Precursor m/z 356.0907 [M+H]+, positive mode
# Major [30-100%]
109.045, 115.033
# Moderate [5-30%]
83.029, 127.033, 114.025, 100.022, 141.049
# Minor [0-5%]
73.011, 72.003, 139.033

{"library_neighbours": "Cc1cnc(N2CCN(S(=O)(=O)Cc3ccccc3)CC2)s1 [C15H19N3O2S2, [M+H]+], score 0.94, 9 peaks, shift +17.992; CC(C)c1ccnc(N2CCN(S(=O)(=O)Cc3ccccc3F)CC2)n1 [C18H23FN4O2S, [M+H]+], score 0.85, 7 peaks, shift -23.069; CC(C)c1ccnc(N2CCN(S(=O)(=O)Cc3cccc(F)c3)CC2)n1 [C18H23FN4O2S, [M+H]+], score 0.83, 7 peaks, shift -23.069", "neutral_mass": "355.0824", "candidate_formulas": "C17H13F4NO3 (+0.8 ppm), C15H18FN3O2S2 (+2.8 ppm), C10H19ClN5O5P (+6.2 ppm); 108 CHNOPSFCl formulas within 10 ppm", "formula": "C15H18FN3O2S2", "fragments": "127.033 C5H7N2S+; 115.033 C4H7N2S+; 114.025 C4H6N2S+; 109.045 C7H6F+; 100.022 C4H6NS+", "groups": "sulfonamide; benzene ring; piperazine; thiazole; aryl fluoride", "smiles": "c1(C)csc(N2CCN(S(=O)(=O)Cc3cccc(F)c3)CC2)n1", "name": "1-[(3-fluorophenyl)methanesulfonyl]-4-(4-methyl-1,3-thiazol-2-yl)piperazine", "instrument": "Bruker timsTOF Pro 2", "collision_energy": "60 eV", "ccs": "176.0"}
